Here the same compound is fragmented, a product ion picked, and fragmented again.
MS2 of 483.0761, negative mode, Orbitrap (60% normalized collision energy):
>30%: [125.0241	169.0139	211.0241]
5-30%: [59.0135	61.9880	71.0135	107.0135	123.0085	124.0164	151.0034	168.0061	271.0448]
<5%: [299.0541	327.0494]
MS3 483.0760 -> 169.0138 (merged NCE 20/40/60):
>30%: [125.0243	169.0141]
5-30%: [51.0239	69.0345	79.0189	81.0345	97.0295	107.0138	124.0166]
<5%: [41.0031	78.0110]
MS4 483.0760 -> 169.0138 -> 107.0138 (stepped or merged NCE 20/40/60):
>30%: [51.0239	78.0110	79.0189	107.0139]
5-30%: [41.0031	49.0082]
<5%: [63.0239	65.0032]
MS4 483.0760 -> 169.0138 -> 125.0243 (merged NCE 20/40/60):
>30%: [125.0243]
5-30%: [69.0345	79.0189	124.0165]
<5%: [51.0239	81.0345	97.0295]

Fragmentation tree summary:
C20H19O14- -(C13H14O9)-> C7H5O5- -(CH2O3)-> C6H3O2-
C20H19O14- -(C13H14O9)-> C7H5O5- -(CO2)-> C6H5O3-
How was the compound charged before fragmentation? [M-H]-
Neutral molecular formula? C20H20O14
Class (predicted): Phenylpropanoids and polyketides > Tannins
Assign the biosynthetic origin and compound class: Shikimates and Phenylpropanoids / Phenolic acids (C6-C1) / Gallotannins
Which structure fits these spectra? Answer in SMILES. c1(O)cc(C(=O)OCC2OC(OC(=O)c3cc(O)c(O)c(O)c3)C(O)C(O)C2O)cc(O)c1O
